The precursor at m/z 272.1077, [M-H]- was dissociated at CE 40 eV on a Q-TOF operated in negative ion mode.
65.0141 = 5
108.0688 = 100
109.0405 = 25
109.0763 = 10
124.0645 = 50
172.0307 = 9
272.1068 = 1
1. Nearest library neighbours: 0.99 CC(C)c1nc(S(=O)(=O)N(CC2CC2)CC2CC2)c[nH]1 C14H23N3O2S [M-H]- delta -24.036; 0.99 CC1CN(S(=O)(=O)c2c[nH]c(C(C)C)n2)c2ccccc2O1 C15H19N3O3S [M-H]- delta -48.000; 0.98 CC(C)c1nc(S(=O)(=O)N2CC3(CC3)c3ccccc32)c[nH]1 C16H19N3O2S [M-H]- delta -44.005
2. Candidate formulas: C11H19N3O3S (+1.0 ppm), C6H20ClN7OS (+4.1 ppm), C10H22Cl2FN3 (-9.2 ppm); 27 CHNOPSFCl formulas within 10 ppm
3. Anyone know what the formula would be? C11H19N3O3S
4. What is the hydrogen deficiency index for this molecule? 4
5. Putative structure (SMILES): CC(C)c1nc(S(=O)(=O)N(CCO)C2CC2)c[nH]1
6. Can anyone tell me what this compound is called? N-cyclopropyl-N-(2-hydroxyethyl)-2-(propan-2-yl)-1H-imidazole-4-sulfonamide
